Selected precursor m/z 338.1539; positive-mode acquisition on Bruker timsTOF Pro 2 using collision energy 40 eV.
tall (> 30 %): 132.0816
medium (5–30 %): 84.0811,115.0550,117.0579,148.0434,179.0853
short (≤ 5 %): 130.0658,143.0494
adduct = [M+H]+
neutral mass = 337.1460
diagnostic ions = 84.0811 = tetrahydropyridinium (piperidine type)
formula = C16H23N3O3S
rdbe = 7
smiles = CNS(=O)(=O)C1CCCN(C(=O)C2(N)Cc3ccccc3C2)C1
